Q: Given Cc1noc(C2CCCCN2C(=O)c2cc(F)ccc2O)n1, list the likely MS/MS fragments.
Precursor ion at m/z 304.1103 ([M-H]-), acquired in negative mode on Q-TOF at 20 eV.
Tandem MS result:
{"mz": [304.111,245.074,136.021,220.078,263.084,163.032,154.031,155.015], "intensity": [100.0,61.9,56.2,46.6,31.7,31.6,22.9,20.6], "assignment": ["C15H15FN3O3-","C13H10FN2O2-","C7H3FNO-","C12H11FNO2-","C13H12FN2O3-","","C7H5FNO2-",""]}
Ion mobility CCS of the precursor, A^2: 170.8
